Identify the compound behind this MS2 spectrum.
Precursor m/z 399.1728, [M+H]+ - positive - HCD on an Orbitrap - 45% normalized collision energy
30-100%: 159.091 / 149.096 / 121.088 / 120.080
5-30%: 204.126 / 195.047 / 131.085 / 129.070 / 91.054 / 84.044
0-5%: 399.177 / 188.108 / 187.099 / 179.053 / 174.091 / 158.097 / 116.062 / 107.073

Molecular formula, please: C22H26N2O3S. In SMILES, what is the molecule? O=C1CC(CNS(=O)(=O)c2ccc3c(c2)CCCC3)CN1c1ccc(C)cc1.
